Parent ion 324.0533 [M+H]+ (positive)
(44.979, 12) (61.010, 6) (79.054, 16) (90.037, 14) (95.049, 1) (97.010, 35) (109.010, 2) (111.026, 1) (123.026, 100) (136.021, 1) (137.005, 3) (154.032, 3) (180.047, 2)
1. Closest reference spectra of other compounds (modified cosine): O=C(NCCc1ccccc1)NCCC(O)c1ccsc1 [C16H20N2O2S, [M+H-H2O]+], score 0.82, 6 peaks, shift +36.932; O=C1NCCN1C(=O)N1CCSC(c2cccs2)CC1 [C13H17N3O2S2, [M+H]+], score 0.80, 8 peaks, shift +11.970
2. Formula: C15H17NOS3
3. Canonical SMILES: O=C(Cc1cccs1)N1CCSC(c2cccs2)CC1
4. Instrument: Orbitrap ID-X
5. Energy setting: NCE 60
